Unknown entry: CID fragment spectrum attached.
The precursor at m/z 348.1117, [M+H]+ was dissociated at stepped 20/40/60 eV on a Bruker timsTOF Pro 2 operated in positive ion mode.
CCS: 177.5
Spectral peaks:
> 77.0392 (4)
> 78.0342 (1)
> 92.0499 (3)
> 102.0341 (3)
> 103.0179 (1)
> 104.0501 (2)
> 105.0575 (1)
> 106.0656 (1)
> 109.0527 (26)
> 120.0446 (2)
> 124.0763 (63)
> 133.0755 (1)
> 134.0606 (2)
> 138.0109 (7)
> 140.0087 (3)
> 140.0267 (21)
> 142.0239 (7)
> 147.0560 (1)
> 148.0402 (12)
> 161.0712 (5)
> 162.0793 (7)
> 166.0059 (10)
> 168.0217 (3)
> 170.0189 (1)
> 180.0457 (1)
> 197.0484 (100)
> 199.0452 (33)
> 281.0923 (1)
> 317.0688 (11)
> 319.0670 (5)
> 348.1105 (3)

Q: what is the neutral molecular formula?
C17H18ClN3O3
Proposed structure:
c1cccc(OC)c1NC(=O)CNc1cc(C(=O)NC)ccc1Cl
